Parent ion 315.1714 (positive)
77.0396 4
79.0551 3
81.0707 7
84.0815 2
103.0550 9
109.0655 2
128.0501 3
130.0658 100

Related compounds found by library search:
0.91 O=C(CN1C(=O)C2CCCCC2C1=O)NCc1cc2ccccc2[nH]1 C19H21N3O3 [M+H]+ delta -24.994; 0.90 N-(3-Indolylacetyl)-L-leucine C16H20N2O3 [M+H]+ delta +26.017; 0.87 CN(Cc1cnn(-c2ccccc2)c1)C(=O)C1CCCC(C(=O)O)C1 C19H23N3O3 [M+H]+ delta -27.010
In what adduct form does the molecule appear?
[M+H]+
Anyone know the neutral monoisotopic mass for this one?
314.1630
Identify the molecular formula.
C18H22N2O3
SMILES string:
COC(=O)CC1(NC(=O)Cc2c[nH]c3ccccc23)CCCC1
Instrument:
Bruker timsTOF Pro 2
Which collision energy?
60 eV
CCS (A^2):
169.3
